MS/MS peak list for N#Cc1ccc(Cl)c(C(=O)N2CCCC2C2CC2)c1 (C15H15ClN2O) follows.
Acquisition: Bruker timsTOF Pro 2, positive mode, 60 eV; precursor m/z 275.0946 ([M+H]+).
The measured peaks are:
67.054; 4% C5H7+ / 77.039; 2% C6H5+ / 99.011; 7% C7HN+ / 100.018; 100% C7H2N+ / 108.984; 5% C6H2Cl+ / 135.995; 78% C7H3ClN+
Ion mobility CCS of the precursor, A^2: 161.9
